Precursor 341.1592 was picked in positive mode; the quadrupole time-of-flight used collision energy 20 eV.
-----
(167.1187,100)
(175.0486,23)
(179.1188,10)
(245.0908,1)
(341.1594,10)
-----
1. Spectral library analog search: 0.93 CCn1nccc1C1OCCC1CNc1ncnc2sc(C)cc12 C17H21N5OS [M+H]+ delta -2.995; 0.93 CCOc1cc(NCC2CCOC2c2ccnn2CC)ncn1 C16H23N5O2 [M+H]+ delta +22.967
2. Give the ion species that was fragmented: [M+H]+
3. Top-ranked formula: C16H19F3N4O
4. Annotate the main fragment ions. 179.1188 C10H15N2O+, 175.0486 C7H6F3N2+, 167.1187 C9H15N2O+
5. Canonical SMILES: CCn1nccc1C1OCCC1CNc1cc(C(F)(F)F)ccn1
